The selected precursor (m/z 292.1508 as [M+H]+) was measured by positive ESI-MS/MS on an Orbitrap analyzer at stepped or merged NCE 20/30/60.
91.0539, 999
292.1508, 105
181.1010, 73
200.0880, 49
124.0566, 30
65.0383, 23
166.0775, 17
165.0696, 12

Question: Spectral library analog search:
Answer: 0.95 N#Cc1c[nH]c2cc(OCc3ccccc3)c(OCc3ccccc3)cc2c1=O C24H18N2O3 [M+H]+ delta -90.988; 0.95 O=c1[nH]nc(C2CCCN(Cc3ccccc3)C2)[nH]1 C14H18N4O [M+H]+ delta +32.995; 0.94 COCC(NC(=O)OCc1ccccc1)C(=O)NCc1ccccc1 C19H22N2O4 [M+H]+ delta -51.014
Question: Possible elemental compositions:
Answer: C17H19F2NO (+0.2 ppm), C11H21N3O6 (+1.7 ppm), C20H18FN (+4.1 ppm), C12H19F6N (+4.7 ppm); 11 CHNOPSFCl formulas within 5 ppm
Question: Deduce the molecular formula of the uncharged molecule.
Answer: C17H19F2NO
Question: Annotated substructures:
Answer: alcohol, tertiary amine, benzene ring
Question: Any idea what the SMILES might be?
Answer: OCC(F)(F)CN(Cc1ccccc1)Cc1ccccc1
